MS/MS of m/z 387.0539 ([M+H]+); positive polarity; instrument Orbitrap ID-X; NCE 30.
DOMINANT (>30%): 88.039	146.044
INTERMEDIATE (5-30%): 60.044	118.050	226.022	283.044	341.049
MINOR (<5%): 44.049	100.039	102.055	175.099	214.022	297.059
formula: C15H19BrN2O5
class: Organic acids and derivatives > Carboxylic acids and derivatives > Amino acids, peptides, and analogues
smiles: Cc1cc(C)c(NC(=O)CN(CC(=O)O)CC(=O)O)c(C)c1Br
name: Mebrofenin
